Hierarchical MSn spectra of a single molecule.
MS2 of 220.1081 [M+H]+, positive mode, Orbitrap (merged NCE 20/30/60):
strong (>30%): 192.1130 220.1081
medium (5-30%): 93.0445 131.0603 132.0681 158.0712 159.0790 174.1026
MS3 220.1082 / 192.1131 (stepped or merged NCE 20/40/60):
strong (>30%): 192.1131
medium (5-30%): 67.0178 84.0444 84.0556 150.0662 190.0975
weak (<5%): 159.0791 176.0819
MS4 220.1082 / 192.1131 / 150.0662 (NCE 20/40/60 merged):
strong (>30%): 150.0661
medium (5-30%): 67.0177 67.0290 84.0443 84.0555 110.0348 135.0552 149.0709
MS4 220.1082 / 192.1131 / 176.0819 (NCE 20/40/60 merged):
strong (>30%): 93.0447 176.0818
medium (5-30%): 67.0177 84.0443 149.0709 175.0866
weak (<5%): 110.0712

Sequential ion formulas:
C11H14N3O2+, minus CO gives C10H14N3O+, minus C3H6 gives C7H8N3O+
C11H14N3O2+, minus CO gives C10H14N3O+, minus CH4 gives C9H10N3O+
Q: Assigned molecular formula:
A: C11H13N3O2
Q: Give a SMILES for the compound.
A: Cc1cc(C(=O)O)nc2c(C(C)C)cnn12
